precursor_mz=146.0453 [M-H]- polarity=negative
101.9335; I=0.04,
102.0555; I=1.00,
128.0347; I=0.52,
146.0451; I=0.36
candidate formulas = C5H9NO4 (-4.0 ppm)
formula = C5H9NO4
fragments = 128.0347 C5H6NO3-; 102.0555 C4H8NO2-
np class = Amino acids and Peptides > Small peptides
smiles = NC(CCC(=O)O)C(=O)O
name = L-glutamic acid
instrument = Orbitrap ID-X
collision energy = NCE 20/30/60 merged
